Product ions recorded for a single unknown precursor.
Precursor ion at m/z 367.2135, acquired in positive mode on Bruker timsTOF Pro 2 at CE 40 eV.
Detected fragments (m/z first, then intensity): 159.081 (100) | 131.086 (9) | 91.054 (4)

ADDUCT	[M+H]+
NEUTRAL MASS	366.2056
FRAGMENTS	159.081 C11H11O+; 131.086 C10H11+; 91.054 C7H7+
FORMULA	C21H26N4O2
RDBE	11
SMILES	CC(=O)Nc1c[nH]nc1C1CCCN(C(=O)c2ccc3c(c2)CCCC3)C1
NAME	N-{3-[1-(5,6,7,8-tetrahydronaphthalene-2-carbonyl)piperidin-3-yl]-1H-pyrazol-4-yl}acetamide
